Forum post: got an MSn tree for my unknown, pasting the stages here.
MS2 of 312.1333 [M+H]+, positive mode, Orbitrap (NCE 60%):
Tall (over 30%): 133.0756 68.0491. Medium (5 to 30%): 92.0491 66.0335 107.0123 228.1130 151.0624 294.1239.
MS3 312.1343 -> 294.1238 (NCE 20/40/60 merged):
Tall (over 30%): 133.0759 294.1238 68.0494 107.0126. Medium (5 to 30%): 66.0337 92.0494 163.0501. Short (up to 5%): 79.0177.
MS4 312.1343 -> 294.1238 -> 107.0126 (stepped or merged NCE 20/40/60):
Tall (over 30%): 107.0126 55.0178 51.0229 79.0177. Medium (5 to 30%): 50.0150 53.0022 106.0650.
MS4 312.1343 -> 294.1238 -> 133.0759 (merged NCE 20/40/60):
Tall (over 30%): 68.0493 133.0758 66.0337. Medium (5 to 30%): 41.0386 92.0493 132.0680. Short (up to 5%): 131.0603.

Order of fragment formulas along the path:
C17H18N3O3+ -(H2O)-> C17H16N3O2+ -(C11H13N3)-> C6H3O2+
C17H18N3O3+ -(H2O)-> C17H16N3O2+ -(C9H7NO2)-> C8H9N2+
FORMULA	C17H17N3O3
SMILES	Cc1cc(C(=O)Nc2ccc3c(c2)OCCO3)nc(C2CC2)n1
NAME	2-Cyclopropyl-N-(2,3-dihydro-1,4-benzodioxin-6-yl)-6-methylpyrimidine-4-carboxamide
